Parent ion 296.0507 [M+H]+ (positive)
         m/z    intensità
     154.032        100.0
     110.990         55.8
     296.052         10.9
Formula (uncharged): C14H14ClNO2S
Fragmentation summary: 154.032 C7H8NOS+, 110.990 C5H3OS+
Class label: Thiophene carboxylic acids and derivatives
Contained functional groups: amide; benzene ring; thiophene; aryl chloride
Structure, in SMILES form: Cc1cc(Cl)ccc1OCCNC(=O)c1cccs1
MS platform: Orbitrap ID-X
CE: NCE 15%
